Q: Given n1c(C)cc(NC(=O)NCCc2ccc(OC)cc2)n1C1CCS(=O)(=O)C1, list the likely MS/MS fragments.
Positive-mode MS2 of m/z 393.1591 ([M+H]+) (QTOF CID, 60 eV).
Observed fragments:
MAJOR, > 30 %: [98.0715 [C4H8N3+], 119.0167 [C4H7O2S+], 124.0510 [C5H6N3O+]]
MODERATE, 5–30 %: [77.0389 [C6H5+], 81.0456 [C4H5N2+], 97.0646, 105.0702 [C8H9+], 124.0885 [C6H10N3+], 135.0808 [C9H11O+], 216.0791 [C8H14N3O2S+]]
MINOR, ≤ 5 %: [79.0539 [C6H7+], 96.0573]
